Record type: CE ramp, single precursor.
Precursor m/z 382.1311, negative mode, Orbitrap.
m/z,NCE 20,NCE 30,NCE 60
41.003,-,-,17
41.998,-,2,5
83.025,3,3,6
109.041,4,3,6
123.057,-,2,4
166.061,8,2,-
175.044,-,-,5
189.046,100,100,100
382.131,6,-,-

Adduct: [M-H]-
Formula: C19H18FN5O3
Smiles: c1nc(C)cc(=O)n1CC(=O)NCCn1nc(-c2ccc(F)cc2)ccc1=O
